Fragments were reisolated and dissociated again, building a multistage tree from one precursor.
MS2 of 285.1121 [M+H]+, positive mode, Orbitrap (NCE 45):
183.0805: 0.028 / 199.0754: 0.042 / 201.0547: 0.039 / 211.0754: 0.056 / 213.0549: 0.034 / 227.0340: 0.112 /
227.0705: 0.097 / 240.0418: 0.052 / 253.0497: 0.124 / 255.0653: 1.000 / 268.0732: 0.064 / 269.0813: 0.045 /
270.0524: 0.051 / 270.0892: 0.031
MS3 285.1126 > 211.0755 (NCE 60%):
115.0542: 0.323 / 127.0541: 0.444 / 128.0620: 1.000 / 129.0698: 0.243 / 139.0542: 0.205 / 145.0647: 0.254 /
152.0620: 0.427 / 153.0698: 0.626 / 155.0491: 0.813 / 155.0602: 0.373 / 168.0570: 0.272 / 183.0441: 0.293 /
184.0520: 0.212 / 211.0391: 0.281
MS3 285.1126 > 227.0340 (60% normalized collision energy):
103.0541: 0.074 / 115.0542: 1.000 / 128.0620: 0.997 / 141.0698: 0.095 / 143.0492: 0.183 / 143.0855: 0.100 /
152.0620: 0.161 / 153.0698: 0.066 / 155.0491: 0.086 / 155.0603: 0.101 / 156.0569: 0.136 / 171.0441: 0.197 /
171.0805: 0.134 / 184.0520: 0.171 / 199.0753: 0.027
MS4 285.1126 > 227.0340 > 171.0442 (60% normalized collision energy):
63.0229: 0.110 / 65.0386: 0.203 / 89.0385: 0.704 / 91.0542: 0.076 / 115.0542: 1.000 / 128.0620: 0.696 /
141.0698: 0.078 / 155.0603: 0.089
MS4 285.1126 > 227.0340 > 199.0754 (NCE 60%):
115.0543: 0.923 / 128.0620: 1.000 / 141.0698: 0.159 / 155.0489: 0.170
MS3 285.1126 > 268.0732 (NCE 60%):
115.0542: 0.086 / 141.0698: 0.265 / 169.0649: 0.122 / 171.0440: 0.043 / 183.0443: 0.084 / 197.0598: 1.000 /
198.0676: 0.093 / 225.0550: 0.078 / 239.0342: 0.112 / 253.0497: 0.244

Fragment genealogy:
C17H17O4+ -(C3H6O2)-> C14H11O2+
C17H17O4+ -(C4H10)-> C13H7O4+ -(C2O2)-> C11H7O2+
C17H17O4+ -(CH5)-> C16H12O4+
Formula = C17H16O4
Class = Furanocoumarins
Smiles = C=CC(C)(C)c1c2occc2c(OC)c2ccc(=O)oc12
Name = Furopinnarin
Main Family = Rutaceae
